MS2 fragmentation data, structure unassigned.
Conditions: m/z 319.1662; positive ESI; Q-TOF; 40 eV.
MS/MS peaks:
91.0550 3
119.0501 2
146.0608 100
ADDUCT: [M+H]+
FORMULA: C17H22N2O4
SMILES: COCCC1COCCN1C(=O)CN1Cc2ccccc2C1=O
NAME: 2-{2-[3-(2-methoxyethyl)morpholin-4-yl]-2-oxoethyl}-2,3-dihydro-1H-isoindol-1-one
